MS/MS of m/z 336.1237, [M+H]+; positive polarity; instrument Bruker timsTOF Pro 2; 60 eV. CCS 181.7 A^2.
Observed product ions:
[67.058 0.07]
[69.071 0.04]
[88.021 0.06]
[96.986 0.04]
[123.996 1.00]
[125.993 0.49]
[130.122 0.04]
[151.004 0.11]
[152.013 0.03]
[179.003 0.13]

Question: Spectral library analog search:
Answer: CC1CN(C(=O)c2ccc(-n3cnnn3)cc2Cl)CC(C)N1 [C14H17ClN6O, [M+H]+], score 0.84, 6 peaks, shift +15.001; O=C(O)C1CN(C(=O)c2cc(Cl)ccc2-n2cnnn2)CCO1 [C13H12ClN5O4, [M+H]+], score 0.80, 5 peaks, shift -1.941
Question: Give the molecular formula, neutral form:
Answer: C15H18ClN5O2
Question: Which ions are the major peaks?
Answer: 130.122 C7H16NO+, 123.996 C6H3ClN+, 69.071 C5H9+
Question: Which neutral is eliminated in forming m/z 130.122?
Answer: C8H3ClN4O
Question: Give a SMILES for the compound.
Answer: C(=O)(NCC1CCC(C)(C)O1)c1ccc(-n2cnnn2)cc1Cl
